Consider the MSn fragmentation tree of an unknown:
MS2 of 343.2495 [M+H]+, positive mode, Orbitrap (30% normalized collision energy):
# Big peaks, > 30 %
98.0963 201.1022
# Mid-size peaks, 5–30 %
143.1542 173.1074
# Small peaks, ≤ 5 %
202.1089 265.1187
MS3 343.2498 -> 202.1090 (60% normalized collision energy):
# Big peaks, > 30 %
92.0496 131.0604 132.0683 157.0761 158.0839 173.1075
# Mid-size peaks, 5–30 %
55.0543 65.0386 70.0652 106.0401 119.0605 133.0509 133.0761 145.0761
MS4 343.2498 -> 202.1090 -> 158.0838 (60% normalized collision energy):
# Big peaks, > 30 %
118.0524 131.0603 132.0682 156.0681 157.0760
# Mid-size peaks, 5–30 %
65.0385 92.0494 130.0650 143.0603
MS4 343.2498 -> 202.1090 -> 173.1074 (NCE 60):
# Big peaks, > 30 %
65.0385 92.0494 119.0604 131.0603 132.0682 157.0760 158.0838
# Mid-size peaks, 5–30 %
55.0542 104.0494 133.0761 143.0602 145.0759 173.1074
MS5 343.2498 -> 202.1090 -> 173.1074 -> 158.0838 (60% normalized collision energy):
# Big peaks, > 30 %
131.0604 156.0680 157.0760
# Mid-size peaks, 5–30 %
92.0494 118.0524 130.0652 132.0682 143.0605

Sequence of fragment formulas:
C20H31N4O+ -(C8H17N2)-> C12H14N2O+ -(C2H4O)-> C10H10N2+
C20H31N4O+ -(C8H17N2)-> C12H14N2O+ -(CHO)-> C11H13N2+ -(CH3)-> C10H10N2+
What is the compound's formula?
C20H30N4O
Predicted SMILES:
CN(C)CC1CCN(C(=O)C(C)(C)Cc2nc3ccccc3[nH]2)CC1
